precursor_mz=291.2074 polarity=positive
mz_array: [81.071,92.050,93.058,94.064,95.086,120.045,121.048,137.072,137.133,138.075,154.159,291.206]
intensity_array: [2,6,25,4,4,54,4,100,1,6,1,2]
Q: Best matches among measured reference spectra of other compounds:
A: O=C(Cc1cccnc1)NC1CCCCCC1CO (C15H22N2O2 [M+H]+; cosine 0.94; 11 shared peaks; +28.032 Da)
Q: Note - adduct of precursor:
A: [M+H]+
Q: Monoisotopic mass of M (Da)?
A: 290.1994
Q: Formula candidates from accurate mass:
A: C17H26N2O2 (+2.4 ppm), C12H27ClN6 (+5.3 ppm), C10H23FN8O (+7.7 ppm); 8 CHNOPSFCl formulas within 10 ppm
Q: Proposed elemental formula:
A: C17H26N2O2
Q: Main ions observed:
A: 137.072 C7H9N2O+; 120.045 C7H6NO+; 95.086 C7H11+; 93.058 C6H7N+; 92.050 C6H6N+
Q: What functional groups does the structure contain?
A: amide, alcohol, pyridine
Q: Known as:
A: N-[1-(hydroxymethyl)-3,3,5-trimethylcyclohexyl]-2-(pyridin-3-yl)acetamide
Q: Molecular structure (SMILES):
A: CC1CC(C)(C)CC(CO)(NC(=O)Cc2cccnc2)C1
Q: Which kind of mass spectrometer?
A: Bruker timsTOF Pro 2
Q: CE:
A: 40 eV
Q: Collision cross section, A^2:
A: 179.3
